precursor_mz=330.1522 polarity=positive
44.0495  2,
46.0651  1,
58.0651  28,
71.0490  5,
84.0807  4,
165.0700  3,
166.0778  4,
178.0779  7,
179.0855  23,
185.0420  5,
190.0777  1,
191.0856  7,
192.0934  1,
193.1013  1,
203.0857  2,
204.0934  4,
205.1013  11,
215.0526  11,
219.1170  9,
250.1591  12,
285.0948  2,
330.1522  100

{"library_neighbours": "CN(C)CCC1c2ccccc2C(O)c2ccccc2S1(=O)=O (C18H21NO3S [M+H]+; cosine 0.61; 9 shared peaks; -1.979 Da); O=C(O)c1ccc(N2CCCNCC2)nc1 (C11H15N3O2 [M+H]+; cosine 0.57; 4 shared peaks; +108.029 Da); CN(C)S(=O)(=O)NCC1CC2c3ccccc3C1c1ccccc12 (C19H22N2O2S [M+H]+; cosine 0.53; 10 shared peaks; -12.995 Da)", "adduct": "[M+H]+", "neutral_mass": "329.1449", "formula": "C19H23NO2S", "fragments": "250.1591 C18H20N+; 215.0526 C13H11OS+; 205.1013 C16H13+; 179.0855 C14H11+; 58.0651 C3H8N+", "rdbe": "9", "smiles": "c1cccc2c1C(CCCN(C)C)S(=O)(=O)Cc1ccccc1-2", "instrument": "Orbitrap ID-X", "collision_energy": "stepped or merged NCE 20/45/60"}
